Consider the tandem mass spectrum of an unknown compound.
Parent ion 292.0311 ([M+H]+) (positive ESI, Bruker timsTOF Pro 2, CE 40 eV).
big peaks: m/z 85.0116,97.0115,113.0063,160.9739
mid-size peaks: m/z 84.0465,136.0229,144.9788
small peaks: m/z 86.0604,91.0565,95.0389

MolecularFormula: C10H13NO5S2
SMILES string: Cc1csc(S(=O)(=O)N2CCOC(C(=O)O)C2)c1
